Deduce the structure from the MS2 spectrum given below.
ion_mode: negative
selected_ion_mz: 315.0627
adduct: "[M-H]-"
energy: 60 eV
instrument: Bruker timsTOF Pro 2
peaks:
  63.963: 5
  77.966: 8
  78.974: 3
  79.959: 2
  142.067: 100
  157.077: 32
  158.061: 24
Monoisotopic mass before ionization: 316.0693
Precursor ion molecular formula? C13H13F2N2O3S-
Give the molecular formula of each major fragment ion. 142.067 C10H8N-, 77.966 NO2S-, 63.963 O2S-
The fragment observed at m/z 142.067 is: C10H8N-
What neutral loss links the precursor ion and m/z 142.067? C3H5F2NO3S
What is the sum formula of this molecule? C13H14F2N2O3S
double_bond_equivalents: 7
Notes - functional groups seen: alcohol, sulfonamide, benzene ring, pyridine
Which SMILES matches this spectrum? Cc1ccc(S(=O)(=O)NCC(F)(F)CO)c2cccnc12
Title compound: N-(2,2-difluoro-3-hydroxypropyl)-8-methylquinoline-5-sulfonamide
